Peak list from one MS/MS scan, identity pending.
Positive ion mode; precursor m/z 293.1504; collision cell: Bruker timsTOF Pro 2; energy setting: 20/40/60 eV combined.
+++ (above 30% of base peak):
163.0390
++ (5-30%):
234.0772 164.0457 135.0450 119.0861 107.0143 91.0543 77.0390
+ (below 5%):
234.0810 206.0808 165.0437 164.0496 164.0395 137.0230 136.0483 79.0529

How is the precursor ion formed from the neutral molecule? [M+H]+
Formula: C15H20N2O4
Output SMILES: O=C(C(C)NC(=O)c1ccc2c(c1)OCCO2)N(C)CC
